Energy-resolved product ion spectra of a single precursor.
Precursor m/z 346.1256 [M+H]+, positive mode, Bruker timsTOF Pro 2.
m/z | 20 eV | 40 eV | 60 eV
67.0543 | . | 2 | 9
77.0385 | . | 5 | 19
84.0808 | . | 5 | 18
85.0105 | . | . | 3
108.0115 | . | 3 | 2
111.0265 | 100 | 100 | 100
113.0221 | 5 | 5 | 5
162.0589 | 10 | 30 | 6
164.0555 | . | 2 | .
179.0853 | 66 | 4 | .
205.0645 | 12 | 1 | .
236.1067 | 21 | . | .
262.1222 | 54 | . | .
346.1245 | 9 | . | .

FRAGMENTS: 262.1222 C10H20N3O3S+; 236.1067 C8H18N3O3S+; 205.0645 C7H13N2O3S+; 162.0589 C6H12NO2S+; 111.0265 C6H7S+; 84.0808 C5H10N+
FORMULA: C14H23N3O3S2
SMILES: CC(c1cccs1)N(C)C(=O)NC1CCCN(S(C)(=O)=O)C1
